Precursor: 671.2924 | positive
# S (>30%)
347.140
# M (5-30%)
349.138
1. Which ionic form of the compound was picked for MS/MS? [2M+Na]+
2. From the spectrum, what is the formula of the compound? C16H24N2O3S
3. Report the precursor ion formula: C32H48N4NaO6S2+
4. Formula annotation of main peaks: 347.140 C16H24N2NaO3S+
5. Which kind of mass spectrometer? Bruker timsTOF Pro 2
6. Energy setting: stepped 20/40/60 eV
7. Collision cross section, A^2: 267.1
